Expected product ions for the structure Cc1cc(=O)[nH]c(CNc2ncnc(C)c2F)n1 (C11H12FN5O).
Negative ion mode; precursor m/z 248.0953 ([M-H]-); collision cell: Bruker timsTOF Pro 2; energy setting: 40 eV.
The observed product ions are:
109.0406[100%]
118.0407[24%]
126.0470[24%]
143.0362[16%]
159.0677[24%]
162.0783[22%]
184.0668[20%]
188.0577[26%]
210.0792[27%]
212.0688[56%]
213.0663[23%]
228.0887[50%]
